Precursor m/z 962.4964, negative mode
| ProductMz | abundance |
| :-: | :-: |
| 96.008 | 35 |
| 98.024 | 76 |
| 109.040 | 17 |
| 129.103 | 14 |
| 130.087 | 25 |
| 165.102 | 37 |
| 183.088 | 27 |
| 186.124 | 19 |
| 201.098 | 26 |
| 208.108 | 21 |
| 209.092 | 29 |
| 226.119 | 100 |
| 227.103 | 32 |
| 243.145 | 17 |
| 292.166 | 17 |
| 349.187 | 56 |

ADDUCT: [M-H]-
FORMULA: C43H69N11O14
SMILES: CC(C)CC(NC(=O)C(CC(N)=O)NC(=O)C(CC(C)C)NC(=O)C(CC(N)=O)NC(=O)C(C)NC(=O)CNC(=O)C(CO)NC(=O)C(CC(C)C)NC(=O)C(N)Cc1ccc(O)cc1)C(=O)O
NAME: Carcinoembryonic Antigen CEA
INSTRUMENT: Orbitrap ID-X
COLLISION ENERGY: merged NCE 20/45/60
